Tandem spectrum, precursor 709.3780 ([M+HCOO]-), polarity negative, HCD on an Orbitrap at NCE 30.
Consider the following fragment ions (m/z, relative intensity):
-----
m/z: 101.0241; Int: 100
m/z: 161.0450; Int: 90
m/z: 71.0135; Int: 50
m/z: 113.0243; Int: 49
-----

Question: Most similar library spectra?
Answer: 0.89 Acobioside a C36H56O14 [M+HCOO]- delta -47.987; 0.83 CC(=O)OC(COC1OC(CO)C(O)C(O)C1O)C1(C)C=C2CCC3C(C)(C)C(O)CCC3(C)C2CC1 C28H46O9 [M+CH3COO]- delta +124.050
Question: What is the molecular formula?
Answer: C36H56O11
Question: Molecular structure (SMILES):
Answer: C=C(C)CCC(=O)C(C)(O)C1C(O)CC2(C)C3CC=C4C(CC(O)C(OC5OC(CO)C(O)C(O)C5O)C4(C)C)C3(C)C(=O)CC12C
